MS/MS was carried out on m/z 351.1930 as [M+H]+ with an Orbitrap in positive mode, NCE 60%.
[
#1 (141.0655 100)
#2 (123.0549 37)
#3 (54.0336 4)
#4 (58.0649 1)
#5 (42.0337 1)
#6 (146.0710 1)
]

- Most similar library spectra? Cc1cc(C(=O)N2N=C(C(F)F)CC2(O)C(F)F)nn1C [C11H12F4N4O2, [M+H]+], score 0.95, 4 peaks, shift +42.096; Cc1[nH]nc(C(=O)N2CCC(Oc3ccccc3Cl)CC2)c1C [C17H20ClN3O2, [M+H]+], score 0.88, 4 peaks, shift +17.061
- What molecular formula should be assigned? C19H22N6O
- Which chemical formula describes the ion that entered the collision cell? C19H23N6O+
- Top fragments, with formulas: 123.0549 C6H7N2O+, 54.0336 C3H4N+
- SMILES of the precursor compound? Cc1cc(C(=O)N2CCC(c3nc(-c4ccccc4)n[nH]3)CC2)nn1C
